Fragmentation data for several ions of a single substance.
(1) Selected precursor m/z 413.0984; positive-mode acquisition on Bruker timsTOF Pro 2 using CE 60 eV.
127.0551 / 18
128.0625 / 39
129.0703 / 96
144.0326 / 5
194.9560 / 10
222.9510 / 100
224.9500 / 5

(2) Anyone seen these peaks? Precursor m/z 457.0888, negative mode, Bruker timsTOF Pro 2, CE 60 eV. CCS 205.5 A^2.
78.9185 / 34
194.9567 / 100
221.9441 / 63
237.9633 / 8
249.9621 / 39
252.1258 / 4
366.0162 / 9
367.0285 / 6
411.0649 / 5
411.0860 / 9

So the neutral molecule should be 412.0911 from 413.0984 as [M+H]+; 412.0906 from 457.0888 as [M+HCOO]-.
- Write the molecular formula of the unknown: C20H21BrN4O
- Interpreted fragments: from the [M+H]+ precursor, 222.9510 C8H4BrN2O+, 194.9560 C7H4BrN2+, 129.0703 C10H9+, 128.0625 C10H8+, 127.0551 C10H7+
- Connectivity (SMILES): CN(C)C1(CNC(=O)c2c[nH]c3ncc(Br)cc23)Cc2ccccc2C1
